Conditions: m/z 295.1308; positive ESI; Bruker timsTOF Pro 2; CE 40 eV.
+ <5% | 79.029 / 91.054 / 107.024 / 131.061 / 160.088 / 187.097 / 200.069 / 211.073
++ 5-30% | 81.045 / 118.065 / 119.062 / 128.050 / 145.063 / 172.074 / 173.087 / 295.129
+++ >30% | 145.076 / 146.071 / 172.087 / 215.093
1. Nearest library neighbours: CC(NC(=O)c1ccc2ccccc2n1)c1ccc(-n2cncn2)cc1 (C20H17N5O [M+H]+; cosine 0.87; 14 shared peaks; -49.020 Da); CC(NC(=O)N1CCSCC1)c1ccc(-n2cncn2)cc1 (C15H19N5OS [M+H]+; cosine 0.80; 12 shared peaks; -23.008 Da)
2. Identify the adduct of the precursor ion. [M+H]+
3. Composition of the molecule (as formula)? C15H14N6O
4. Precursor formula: C15H15N6O+
5. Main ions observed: 215.093 C11H11N4O+, 172.087 C10H10N3+, 146.071 C8H8N3+, 128.050 C9H6N+, 118.065 C8H8N+
6. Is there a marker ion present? 91.054 = benzyl/tropylium
7. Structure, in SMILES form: CC(NC(=O)c1cnccn1)c1ccc(-n2cncn2)cc1
